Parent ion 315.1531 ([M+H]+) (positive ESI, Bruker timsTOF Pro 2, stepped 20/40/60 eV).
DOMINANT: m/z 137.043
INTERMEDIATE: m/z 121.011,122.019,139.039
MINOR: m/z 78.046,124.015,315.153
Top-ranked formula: C18H22N2OS. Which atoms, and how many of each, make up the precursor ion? C18H23N2OS+. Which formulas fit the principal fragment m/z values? 137.043 C8H9S+, 122.019 C7H6S+, 121.011 C7H5S+. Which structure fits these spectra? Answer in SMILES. CSc1ccc(CN(C)C(=O)C(CN)c2ccccc2)cc1.
